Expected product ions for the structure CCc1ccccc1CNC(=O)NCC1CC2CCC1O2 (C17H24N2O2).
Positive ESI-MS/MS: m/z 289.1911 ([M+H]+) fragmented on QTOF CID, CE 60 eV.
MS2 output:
strong (>30%): 77.039 [C6H5+] 91.055 [C7H7+] 119.087 [C9H11+]
medium (5-30%): 93.071 [C7H9+] 103.055 [C8H7+] 104.063 [C8H8+] 115.055 [C9H7+] 117.071 [C9H9+]
weak (<5%): 65.040 [C5H5+] 67.055 [C5H7+] 79.054 [C6H7+] 81.071 [C6H9+] 82.066 [C5H8N+] 94.065 [C6H8N+] 110.097 [C7H12N+]
